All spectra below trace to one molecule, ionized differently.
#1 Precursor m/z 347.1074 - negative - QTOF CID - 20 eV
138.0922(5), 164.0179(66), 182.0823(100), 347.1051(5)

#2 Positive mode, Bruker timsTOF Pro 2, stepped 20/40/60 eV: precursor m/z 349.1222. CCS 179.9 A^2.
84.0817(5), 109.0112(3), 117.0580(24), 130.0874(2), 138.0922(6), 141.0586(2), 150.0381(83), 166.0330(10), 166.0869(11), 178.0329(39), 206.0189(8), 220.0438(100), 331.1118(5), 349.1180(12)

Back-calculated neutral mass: 348.1147 from 347.1074 as [M-H]-, 348.1149 from 349.1222 as [M+H]+.
Q: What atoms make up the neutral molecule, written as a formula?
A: C17H20N2O4S
Q: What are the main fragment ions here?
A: from the [M+H]+ precursor, 220.0438 C11H10NO2S+, 178.0329 C9H8NOS+, 166.0869 C9H12NO2+, 150.0381 C8H8NS+, 117.0580 C8H7N+
Q: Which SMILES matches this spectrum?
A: O=C(O)C1CCCCN1C(=O)CCN1C(=O)CSc2ccccc21
